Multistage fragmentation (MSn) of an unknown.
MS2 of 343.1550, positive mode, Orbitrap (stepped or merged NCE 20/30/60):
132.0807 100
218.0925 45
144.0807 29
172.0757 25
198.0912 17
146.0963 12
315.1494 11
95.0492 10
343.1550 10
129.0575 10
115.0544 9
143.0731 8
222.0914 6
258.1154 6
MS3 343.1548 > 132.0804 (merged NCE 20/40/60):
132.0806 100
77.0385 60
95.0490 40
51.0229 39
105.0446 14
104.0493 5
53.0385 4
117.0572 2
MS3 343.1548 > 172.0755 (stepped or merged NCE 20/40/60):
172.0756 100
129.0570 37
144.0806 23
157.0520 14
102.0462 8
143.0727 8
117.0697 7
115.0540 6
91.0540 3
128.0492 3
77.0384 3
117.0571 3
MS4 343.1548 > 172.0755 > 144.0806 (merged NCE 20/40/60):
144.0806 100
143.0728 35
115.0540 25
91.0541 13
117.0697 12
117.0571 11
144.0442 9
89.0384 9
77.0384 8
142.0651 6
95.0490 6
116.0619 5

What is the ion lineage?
C21H19N4O+ -(C10H9N3)-> C11H10NO+ -(CO)-> C10H10N+
Which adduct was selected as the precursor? [M+H]+
Neutral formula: C21H18N4O
Give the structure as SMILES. CCc1c(C(=O)Nc2ccc3ccccc3c2)nnn1-c1ccccc1
Library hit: 5-ethyl-N-(2-naphthyl)-1-phenyl-1H-1,2,3-triazole-4-carboxamide
